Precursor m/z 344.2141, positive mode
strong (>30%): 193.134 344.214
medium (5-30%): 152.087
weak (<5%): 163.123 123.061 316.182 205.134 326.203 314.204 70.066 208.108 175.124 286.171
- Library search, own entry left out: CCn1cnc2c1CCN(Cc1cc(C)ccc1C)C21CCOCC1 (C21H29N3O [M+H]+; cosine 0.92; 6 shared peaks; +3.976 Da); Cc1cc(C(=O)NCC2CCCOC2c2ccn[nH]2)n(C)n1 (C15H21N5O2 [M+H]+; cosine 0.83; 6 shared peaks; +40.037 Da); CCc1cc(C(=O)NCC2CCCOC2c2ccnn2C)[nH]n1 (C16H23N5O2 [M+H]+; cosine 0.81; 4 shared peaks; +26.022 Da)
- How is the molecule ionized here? [M+H]+
- Deduce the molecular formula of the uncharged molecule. C20H26FN3O
- Assign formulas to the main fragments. 193.134 C11H17N2O+; 163.123 C10H15N2+; 152.087 C9H11FN+
- What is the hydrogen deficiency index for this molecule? 9
- Which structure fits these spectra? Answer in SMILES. CCn1cnc2c1CCN(Cc1cccc(C)c1F)C21CCOCC1
- Instrument: Bruker timsTOF Pro 2
- Which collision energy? 20 eV
- Collision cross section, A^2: 181.8
